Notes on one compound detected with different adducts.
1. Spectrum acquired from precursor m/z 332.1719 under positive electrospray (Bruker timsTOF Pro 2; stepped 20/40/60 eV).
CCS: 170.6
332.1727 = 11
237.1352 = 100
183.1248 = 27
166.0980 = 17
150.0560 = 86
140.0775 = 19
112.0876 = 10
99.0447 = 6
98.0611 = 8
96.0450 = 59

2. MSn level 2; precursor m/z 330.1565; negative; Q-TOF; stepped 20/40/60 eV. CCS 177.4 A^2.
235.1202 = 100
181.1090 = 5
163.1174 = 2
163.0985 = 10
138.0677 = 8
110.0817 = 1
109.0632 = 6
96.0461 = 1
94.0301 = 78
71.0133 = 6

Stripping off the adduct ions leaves 331.1646 from 332.1719 as [M+H]+; 331.1638 from 330.1565 as [M-H]-.
formula: C16H21N5O3
fragments: from the [M+H]+ precursor, 237.1352 C11H17N4O2+, 183.1248 C8H15N4O+, 166.0980 C8H12N3O+, 150.0560 C8H8NO2+, 96.0450 C5H6NO+
name: 1-{3-[2-(3-ethyl-1H-1,2,4-triazol-5-yl)morpholin-4-yl]-3-oxopropyl}-1,2-dihydropyridin-2-one
smiles: CCc1n[nH]c(C2CN(C(=O)CCn3ccccc3=O)CCO2)n1
